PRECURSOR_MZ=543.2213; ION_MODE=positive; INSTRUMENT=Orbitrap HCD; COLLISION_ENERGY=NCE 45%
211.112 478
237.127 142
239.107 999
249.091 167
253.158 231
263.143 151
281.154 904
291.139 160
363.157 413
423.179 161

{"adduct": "[M+Na]+", "neutral_mass": "520.2308", "candidate_formulas": "C14H34F6N10S2 (+1.4 ppm), C29H42ClO2PS (-2.1 ppm), C27H36O10 (+2.4 ppm), C16H36N6O13 (-3.8 ppm), C22H34F2N4O8 (-4.6 ppm); 159 CHNOPSFCl formulas within 5 ppm", "formula": "C27H36O10", "class": "Hydroxysteroids", "smiles": "COC(=O)C1(C)C(OC(C)=O)CC(OC(C)=O)C2(C)c3c(O)cc(C(C)C)cc3C(O)C(OC(C)=O)C12"}
